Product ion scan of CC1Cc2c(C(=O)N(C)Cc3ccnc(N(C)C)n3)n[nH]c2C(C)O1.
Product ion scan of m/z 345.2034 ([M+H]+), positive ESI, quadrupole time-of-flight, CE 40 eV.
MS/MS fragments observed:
Abundant, >30%: [135.056	151.099	166.122	167.130	179.082]
Less abundant, 5-30%: [124.088	136.088	165.115]
